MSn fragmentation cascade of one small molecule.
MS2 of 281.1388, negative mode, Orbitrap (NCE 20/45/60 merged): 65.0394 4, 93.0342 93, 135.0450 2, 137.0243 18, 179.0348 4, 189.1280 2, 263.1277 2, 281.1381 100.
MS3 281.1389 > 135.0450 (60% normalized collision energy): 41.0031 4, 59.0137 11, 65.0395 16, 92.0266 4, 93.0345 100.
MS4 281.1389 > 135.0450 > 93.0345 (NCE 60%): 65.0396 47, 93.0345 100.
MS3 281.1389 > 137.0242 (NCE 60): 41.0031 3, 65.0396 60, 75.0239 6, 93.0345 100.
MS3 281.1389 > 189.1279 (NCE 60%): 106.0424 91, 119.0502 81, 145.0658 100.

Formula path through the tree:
C15H21O5- -(C7H14O3)-> C8H7O2- -(C2H2O)-> C6H5O-
C15H21O5- -(C8H16O2)-> C7H5O3-
C15H21O5- -(C2H4O4)-> C13H17O-
Identify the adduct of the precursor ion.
[M-H]-
What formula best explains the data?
C15H22O5
What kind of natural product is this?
Terpenoids / Sesquiterpenoids
What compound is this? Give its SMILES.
CC(CO)CCCC(C)(O)c1ccc(C(=O)O)cc1O
Best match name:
12-Hydroxysydonic acid
Common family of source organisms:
Trichocomaceae
